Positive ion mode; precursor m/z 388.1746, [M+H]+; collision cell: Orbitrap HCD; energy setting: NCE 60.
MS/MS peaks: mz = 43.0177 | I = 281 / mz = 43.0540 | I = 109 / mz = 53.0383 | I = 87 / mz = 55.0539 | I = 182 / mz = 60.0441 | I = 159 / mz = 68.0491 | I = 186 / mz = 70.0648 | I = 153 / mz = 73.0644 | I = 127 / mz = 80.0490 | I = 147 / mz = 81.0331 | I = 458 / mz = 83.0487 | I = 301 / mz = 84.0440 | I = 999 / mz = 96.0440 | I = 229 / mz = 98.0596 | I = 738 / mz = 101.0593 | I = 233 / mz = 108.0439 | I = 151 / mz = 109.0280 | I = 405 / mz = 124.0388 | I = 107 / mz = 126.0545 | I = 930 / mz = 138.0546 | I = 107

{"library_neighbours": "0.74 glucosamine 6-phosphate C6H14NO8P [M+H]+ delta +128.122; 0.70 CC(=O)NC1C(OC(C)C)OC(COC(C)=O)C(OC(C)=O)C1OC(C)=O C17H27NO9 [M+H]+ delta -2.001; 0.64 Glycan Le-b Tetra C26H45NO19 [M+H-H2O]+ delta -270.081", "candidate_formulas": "C15H34NO4PS2 (+1.6 ppm), C21H25NO6 (-2.2 ppm), C14H30FN3O4S2 (+3.0 ppm); 42 CHNOPSFCl formulas within 5 ppm", "formula": "C21H25NO6", "precursor_ion": "C21H26NO6+", "fragments": "126.0545 C6H8NO2+, 109.0280 C6H5O2+, 98.0596 C5H8NO+, 84.0440 C4H6NO+, 81.0331 C5H5O+", "class": "Organoheterocyclic compounds / Pyranodioxins", "smiles": "CC(=O)NC1C(Oc2cccc3ccccc23)OC2COC(C)(C)OC2C1O", "name": "N-[8-hydroxy-2,2-dimethyl-6-(1-naphthyloxy)hexahydropyrano[3,2-d][1,3]dioxin-7-yl]acetamide"}
